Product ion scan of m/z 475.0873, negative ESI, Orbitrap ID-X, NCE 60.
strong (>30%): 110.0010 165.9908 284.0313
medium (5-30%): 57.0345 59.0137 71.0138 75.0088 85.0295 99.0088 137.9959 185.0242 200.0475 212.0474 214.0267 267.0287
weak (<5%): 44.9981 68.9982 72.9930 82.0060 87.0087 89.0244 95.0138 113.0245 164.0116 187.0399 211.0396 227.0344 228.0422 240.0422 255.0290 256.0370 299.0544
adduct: [M-H]-
formula: C22H20O12
precursor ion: C22H19O12-
fragments: 284.0313 C15H8O6-; 137.9959 C6H2O4-; 110.0010 C5H2O3-; 85.0295 C4H5O2-; 59.0137 C2H3O2-
smiles: COc1c(OC2OC(C(=O)O)C(O)C(O)C2O)cc2oc(-c3ccccc3O)cc(=O)c2c1O
